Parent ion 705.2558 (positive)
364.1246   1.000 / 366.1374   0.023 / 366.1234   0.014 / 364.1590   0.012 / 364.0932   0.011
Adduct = [2M+Na]+
Neutral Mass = 341.1340
Formula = C19H17F2N3O
Instrument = Bruker timsTOF Pro 2
Collision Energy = 60 eV
Ccs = 251.3
